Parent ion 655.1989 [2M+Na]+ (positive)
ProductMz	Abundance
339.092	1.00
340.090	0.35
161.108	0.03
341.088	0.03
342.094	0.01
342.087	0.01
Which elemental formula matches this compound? C17H17FN2OS
Which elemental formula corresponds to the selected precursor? C34H34F2N4NaO2S2+
Molecular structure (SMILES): O=C(NCc1csc(C2CC2)n1)C1CC1c1ccc(F)cc1
MS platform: Bruker timsTOF Pro 2
CE: 60 eV
Collision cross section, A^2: 252.9
